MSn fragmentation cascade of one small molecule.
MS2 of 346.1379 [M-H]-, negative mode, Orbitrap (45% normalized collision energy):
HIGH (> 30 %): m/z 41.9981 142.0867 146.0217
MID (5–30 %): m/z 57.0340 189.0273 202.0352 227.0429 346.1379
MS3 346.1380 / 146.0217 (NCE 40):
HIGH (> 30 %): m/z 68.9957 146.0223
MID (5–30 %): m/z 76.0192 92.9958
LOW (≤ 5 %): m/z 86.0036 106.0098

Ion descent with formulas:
C15H19F3N3O3-, minus C9H16N2O3 gives C6H3F3N-
{"formula": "C15H20F3N3O3", "smiles": "c1c(C(=O)NCC2(CO)COCC(C)N2C)ccnc1C(F)(F)F"}
